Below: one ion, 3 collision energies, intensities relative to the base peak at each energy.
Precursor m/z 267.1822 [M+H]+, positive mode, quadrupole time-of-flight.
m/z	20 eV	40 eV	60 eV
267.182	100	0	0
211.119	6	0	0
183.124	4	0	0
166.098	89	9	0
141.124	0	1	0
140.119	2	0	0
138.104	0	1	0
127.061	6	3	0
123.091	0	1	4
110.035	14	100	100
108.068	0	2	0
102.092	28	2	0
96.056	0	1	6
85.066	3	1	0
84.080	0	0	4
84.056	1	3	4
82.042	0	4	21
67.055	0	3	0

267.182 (C13H23N4O2+) dominates at low energy and 110.035 (C4H4N3O+) at high energy.
1. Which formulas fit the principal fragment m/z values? 166.098 C8H12N3O+; 110.035 C4H4N3O+; 102.092 C5H12NO+
2. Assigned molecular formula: C13H22N4O2
3. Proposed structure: CC(C)Cn1cc(NC(=O)NC2CCOCC2)cn1
